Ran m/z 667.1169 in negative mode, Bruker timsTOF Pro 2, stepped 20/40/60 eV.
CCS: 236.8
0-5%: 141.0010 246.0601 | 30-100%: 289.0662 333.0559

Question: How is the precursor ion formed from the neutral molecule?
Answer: [2M-H]-
Question: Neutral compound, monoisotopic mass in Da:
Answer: 334.0623
Question: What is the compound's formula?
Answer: C15H14N2O5S
Question: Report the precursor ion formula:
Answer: C30H27N4O10S2-
Question: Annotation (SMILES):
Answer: c1c(CNS(=O)(=O)c2ccc(C(=O)O)cc2)cccc1C(N)=O
